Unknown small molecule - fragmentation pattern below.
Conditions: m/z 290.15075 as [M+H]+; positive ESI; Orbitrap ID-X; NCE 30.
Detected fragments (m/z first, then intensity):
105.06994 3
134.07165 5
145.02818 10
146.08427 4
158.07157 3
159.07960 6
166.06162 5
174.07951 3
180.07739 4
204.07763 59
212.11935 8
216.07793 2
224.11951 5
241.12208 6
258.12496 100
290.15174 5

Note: [M+H]+ assumed; M = 290.15075 - 1.0073 = 289.1435 Da.
Candidate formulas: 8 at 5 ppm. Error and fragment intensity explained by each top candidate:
C8H19N9OS +0.5 ppm, 48%
C12H20FN3O4 -1.1 ppm, 1%
C7H21ClFN7O2 +1.9 ppm, 76%
C15H19N3O3 +2.9 ppm, 91%
C13H21F2N3S +3.6 ppm, 6%
Preferred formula C15H19N3O3 -- +2.9 ppm, RDBE 8, strongest fragment support.
Main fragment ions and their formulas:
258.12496 C14H16N3O2+, loss of methanol (CH4O)
241.12208 C14H15N3O+, loss of CH5O2
224.11951 C14H14N3+, loss of CH6O3
212.11935 C13H14N3+, loss of C2H6O3
204.07763 C10H10N3O2+, loss of C5H10O
180.07739 C8H10N3O2+, loss of C7H10O
166.06162 C7H8N3O2+, loss of C8H12O
158.07157 C9H8N3+, loss of C6H12O3
134.07165 C7H8N3+, loss of C8H12O3
It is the C15H19N3O3 compound drawn as COC1C2CC3CN(c4ncc(C)cc4[N+](=O)[O-])C1C3C2.
